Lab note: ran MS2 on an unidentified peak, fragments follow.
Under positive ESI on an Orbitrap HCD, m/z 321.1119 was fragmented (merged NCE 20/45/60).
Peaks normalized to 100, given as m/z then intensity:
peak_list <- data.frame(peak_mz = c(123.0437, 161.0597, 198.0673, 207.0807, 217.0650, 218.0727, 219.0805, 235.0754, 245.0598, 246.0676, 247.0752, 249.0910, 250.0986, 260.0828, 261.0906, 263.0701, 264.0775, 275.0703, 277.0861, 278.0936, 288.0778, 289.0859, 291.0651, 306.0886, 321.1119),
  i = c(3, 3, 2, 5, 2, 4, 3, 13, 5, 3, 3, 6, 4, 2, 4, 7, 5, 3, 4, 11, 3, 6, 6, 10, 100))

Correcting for [M+H-H2O]+, the parent compound comes out at 321.1119 + 17.0033 = 338.1152 Da.
5 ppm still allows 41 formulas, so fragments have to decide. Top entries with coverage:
C12H19F5O5 -0.2 ppm, 93%
C10H16F2N6O5 +0.5 ppm, 92%
C20H18O5 -0.7 ppm, 100%
C11H20FN4O5P -1.0 ppm, 92%
C12H20ClFN4O4 -1.5 ppm, 84%
Scoring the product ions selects C20H18O5 (mass error -0.7 ppm, RDBE 12).
Interpretation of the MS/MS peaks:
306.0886 C19H14O4+, loss of a methyl radical (CH3)
291.0651 C18H11O4+, loss of C2H6
289.0859 C19H13O3+, loss of methanol (CH4O)
278.0936 C18H14O3+, loss of C2H3O
264.0775 C17H12O3+, loss of C3H5O
263.0701 C17H11O3+, loss of C3H6O
249.0910 C17H13O2+, loss of C3H4O2
Q: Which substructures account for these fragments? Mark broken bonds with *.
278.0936 *c1ccc2oc(C(O)c3c(C)oc4ccc(*)cc34)cc2c1
Spectrum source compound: o1c(C)c(C(O)c2cc3cc(OC)ccc3o2)c2cc(OC)ccc12, C20H18O5.
Compound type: Benzofurans
